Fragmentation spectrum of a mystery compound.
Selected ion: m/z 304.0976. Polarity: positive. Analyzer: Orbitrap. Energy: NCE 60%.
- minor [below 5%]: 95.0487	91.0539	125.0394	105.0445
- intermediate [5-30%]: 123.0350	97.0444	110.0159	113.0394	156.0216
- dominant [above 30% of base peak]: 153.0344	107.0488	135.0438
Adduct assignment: [M+H]+. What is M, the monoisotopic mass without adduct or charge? 303.0907. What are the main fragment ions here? 153.0344 C8H6FO2+; 135.0438 C8H7O2+; 110.0159 C6H3FO+; 107.0488 C7H7O+; 97.0444 C6H6F+. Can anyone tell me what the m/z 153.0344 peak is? C8H6FO2+. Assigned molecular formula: C16H14FNO4. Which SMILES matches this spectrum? COc1ccc(F)cc1C(=O)NCc1ccc(C(=O)O)cc1.
